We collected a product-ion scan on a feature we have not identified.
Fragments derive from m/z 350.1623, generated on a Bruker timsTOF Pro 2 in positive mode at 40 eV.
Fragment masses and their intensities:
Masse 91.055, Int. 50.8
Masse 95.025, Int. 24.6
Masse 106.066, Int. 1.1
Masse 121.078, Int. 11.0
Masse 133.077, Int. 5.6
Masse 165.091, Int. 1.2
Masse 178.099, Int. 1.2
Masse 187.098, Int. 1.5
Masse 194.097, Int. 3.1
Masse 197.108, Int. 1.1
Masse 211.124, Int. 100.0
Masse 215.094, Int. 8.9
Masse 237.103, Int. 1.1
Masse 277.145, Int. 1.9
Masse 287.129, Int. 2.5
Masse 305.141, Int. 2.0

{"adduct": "[M+H]+", "neutral_mass": "349.1539", "diagnostic_ions": "91.055 = benzyl/tropylium", "formula": "C19H19N5O2", "smiles": "c1cc(NC(=O)c2cnc[nH]2)cc(N(CC(N)=O)Cc2ccccc2)c1", "name": "N-{3-[benzyl(carbamoylmethyl)amino]phenyl}-1H-imidazole-5-carboxamide"}
